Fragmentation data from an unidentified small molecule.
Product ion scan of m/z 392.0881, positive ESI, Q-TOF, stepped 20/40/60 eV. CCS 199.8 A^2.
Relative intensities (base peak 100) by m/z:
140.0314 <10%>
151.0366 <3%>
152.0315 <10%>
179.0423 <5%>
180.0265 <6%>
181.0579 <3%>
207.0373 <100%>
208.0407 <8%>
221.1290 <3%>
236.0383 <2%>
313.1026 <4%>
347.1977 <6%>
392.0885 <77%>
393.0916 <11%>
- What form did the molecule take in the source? [M+H]+
- What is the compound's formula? C18H15F2N3O3S
- Give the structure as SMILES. N(C(=O)c1cnn(-c2ccc(F)cc2F)c1)c1ccc(S(C)(=O)=O)cc1C
